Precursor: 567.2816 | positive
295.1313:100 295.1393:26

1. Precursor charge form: [2M+Na]+
2. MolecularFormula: C12H18F2N4O
3. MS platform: Bruker timsTOF Pro 2
4. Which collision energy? 40 eV
5. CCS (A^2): 235.8
